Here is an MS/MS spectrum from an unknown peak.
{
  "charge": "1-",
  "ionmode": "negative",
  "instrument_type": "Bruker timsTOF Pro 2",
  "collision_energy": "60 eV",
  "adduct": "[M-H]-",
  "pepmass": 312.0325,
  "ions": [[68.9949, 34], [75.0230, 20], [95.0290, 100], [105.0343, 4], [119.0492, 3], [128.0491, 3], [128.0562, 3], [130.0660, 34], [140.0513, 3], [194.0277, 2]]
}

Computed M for [M-H]-: 312.0325 + 1.0073 = 313.0398
Of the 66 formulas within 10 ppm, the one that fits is C11H11F4NO3S (+0.6 ppm, RDBE 5).
With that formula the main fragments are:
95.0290 C6H4F-, loss of C5H6F3NO3S
75.0230 C6H3-, loss of C5H7F4NO3S
68.9949 CF3-, loss of C10H10FNO3S
Each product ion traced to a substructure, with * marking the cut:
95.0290 *c1ccccc1F
75.0230 *c1ccccc1*
68.9949 *C(F)(F)F
It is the C11H11F4NO3S compound drawn as O=S(=O)(NC1(C(F)(F)F)CCOC1)c1ccccc1F.
